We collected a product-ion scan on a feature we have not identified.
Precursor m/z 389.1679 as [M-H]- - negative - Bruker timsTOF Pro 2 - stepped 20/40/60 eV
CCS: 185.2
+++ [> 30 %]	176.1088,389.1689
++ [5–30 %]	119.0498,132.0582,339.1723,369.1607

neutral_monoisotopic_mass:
390.1755
Best-matching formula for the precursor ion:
C21H23F2N2O3-
MS2 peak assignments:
369.1607 C21H22FN2O3-; 339.1723 C20H23N2O3-; 132.0582 C9H8O-; 119.0498 C8H7O-
Formula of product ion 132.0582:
C9H8O-
Which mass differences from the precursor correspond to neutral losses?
FH (hydrogen fluoride) to 369.1607
What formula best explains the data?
C21H24F2N2O3
How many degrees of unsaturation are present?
10
Can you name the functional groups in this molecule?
phenol, urea, benzene ring, piperidine
Suggested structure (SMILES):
CC(NC(=O)N1CCC(c2ccc(O)cc2)CC1)c1cccc(OC(F)F)c1
What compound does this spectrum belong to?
N-{1-[3-(difluoromethoxy)phenyl]ethyl}-4-(4-hydroxyphenyl)piperidine-1-carboxamide
